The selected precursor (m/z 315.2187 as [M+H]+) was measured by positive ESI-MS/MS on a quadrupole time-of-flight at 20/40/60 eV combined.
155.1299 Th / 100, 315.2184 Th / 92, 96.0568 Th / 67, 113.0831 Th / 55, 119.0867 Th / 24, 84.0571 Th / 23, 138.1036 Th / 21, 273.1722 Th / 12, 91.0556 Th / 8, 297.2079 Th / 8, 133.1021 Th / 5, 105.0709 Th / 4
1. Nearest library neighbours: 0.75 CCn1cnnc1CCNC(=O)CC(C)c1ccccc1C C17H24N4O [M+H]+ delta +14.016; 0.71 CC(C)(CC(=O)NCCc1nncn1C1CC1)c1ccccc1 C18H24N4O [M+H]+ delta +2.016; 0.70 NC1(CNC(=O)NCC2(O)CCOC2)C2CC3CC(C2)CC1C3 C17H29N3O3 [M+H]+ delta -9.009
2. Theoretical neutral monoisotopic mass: 314.2107
3. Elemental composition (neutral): C18H26N4O
4. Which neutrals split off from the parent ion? C3H6 (propene) to 273.1722
5. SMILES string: CCc1ccc(CCC(=O)NCCc2nncn2C(C)C)cc1
6. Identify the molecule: 3-(4-ethylphenyl)-N-{2-[4-(propan-2-yl)-4H-1,2,4-triazol-3-yl]ethyl}propanamide
